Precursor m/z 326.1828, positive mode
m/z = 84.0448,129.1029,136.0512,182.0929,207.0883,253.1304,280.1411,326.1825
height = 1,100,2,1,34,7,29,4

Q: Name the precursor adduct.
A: [M+H]+
Q: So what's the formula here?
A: C14H23N5O4
Q: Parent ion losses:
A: C2H6O (ethanol) to 280.1411
Q: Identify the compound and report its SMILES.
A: CCOC(=O)c1cnn(C)c1NC(=O)CN(C)CC(=O)N(C)C
Q: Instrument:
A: Bruker timsTOF Pro 2
Q: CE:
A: 20 eV
Q: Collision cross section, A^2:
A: 178.5
